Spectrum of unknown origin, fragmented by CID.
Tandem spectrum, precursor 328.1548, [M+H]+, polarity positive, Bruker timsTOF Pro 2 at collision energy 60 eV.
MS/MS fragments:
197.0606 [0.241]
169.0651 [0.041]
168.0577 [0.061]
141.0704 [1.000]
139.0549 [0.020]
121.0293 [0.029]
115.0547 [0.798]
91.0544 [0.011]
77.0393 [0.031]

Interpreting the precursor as [M+H]+ gives M = 328.1548 - 1.0073, i.e. 327.1475 Da.
39 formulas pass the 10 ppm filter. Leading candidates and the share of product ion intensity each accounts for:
C19H21NO4 +1.4 ppm, 98%
C12H18FN7O3 +6.1 ppm, 99%
C17H18FN5O -6.2 ppm, 88%
C15H17N7O2 +9.6 ppm, 98%
C14H19F2N5O2 -9.7 ppm, 88%
Coverage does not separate C19H21NO4 from C12H18FN7O3; the formula is C19H21NO4 (+1.4 ppm, RDBE 10).
Annotated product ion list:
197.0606 C13H9O2+, loss of C6H13NO2
169.0651 C12H9O+, loss of C7H13NO3
168.0577 C12H8O+, loss of C7H14NO3
141.0704 C11H9+, loss of C8H13NO4
77.0393 C6H5+, loss of C13H17NO4; phenyl
These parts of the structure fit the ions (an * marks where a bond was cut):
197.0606 *C(=O)c1ccc(Oc2ccccc2)cc1
169.0651 *c1ccc(Oc2ccccc2)cc1
168.0577 *c1ccc(Oc2ccccc2)cc1
77.0393 *c1ccccc1
Formula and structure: C19H21NO4; OCC1CC(OC)CN1C(=O)c1ccc(Oc2ccccc2)cc1
